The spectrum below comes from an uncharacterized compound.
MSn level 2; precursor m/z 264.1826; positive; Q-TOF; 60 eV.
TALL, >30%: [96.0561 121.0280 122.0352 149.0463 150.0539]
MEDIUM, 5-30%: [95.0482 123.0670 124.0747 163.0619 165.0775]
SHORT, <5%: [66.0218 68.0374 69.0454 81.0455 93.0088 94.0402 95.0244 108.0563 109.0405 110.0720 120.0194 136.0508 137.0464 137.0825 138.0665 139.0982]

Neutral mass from [M+H]+: 264.1826 - 1.0073 = 263.1753 Da.
10 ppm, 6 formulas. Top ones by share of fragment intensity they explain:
C10H22FN5O2 -1.6 ppm, 1%
C13H21N5O +2.7 ppm, 89%
C11H26N3O2P -3.6 ppm, 2%
C13H29NS2 +4.5 ppm, 22%
The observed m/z 122.0352 matches C5H4N3O+, which is contained in C13H21N5O and absent from C13H29NS2.
Going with C13H21N5O here - most fragments fit it, +2.7 ppm off, RDBE 6.
Breaking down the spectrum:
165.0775 C7H9N4O+, loss of C6H13N
163.0619 C7H7N4O+, loss of C6H15N
150.0539 C6H6N4O+, loss of C7H16N
149.0463 C6H5N4O+, loss of C7H17N
122.0352 C5H4N3O+, loss of C8H18N2
121.0280 C5H3N3O+, loss of C8H19N2
96.0561 C4H6N3+, loss of C9H16N2O
Bond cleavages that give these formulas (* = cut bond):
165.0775 *C(=O)Nc1cnc(N(C)C)nc1
163.0619 *C(=O)Nc1cnc(N(C)C)nc1
122.0352 *C(=O)Nc1cnc(*)nc1
121.0280 *C(=O)Nc1cnc(*)nc1
These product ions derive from C1CC(C(C)NC(=O)Nc2cnc(N(C)C)nc2)C1, molecular formula C13H21N5O.
